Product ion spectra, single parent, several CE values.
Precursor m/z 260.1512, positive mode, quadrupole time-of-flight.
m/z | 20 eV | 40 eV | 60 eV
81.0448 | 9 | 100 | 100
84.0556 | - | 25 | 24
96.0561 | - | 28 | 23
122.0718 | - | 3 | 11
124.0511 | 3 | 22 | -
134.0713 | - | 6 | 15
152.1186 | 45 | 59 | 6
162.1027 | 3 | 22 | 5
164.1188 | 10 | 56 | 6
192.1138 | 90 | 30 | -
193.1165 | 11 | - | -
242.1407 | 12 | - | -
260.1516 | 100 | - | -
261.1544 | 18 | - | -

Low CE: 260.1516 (C13H18N5O+) most intense. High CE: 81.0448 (C4H5N2+) most intense.
Adduct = [M+H]+
Fragments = 242.1407 C13H16N5+; 192.1138 C10H14N3O+; 164.1188 C9H14N3+; 162.1027 C9H12N3+; 152.1186 C8H14N3+; 134.0713 C7H8N3+; 124.0511 C5H6N3O+; 122.0718 C6H8N3+
Formula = C13H17N5O
Smiles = n1cccn1CC(=O)Nc1cc(C2CCCC2)[nH]n1
Name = N-(5-cyclopentyl-1H-pyrazol-3-yl)-2-(1H-pyrazol-1-yl)acetamide
